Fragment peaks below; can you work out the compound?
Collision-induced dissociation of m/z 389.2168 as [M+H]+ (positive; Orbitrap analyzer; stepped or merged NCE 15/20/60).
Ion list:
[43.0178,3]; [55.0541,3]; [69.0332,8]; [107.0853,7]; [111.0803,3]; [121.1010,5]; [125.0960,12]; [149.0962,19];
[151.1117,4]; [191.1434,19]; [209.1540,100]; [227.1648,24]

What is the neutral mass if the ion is [M+H]+? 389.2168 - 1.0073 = 388.2095 Da.
Mass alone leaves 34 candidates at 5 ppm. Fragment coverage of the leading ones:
C19H32O8 -0.5 ppm, 100%
C20H36O3S2 -2.7 ppm, 100%
C20H28N4O4 -3.9 ppm, 100%
Candidate C19H32O8 preferred (-0.5 ppm, RDBE 4); candidates such as C20H36O3S2 achieve the same coverage only with more heteroatom kinds.
Interpreting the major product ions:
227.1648 C13H23O3+, loss of an anhydrohexose (C6H10O5)
209.1540 C13H21O2+, loss of a hexose (C6H12O6)
191.1434 C13H19O+, loss of C6H14O7
151.1117 C10H15O+, loss of C9H18O7
149.0962 C10H13O+, loss of C9H20O7
125.0960 C8H13O+, loss of C11H20O7
121.1010 C9H13+, loss of C10H20O8
107.0853 C8H11+, loss of C11H22O8
69.0332 C4H5O+, loss of C15H28O7
Portions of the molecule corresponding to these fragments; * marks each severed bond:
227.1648 *OC(C)CCC1(O)C(C)=CC(=O)CC1(C)C
209.1540 *C(C)CCC1(O)C(C)=CC(=O)CC1(C)C
191.1434 *C(C)CCC1(*)C(C)=CC(=O)CC1(C)C
151.1117 *CC1(*)C(C)=CC(=O)CC1(C)C
Which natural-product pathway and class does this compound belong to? Terpenoids; Apocarotenoids
Has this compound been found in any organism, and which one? Sarcandra glabra, Camellia sinensis
Spectrum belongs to icariside B5 (C19H32O8); structure given as CC1=CC(=O)CC(C)(C)C1(O)CCC(C)OC1OC(CO)C(O)C(O)C1O.
Note: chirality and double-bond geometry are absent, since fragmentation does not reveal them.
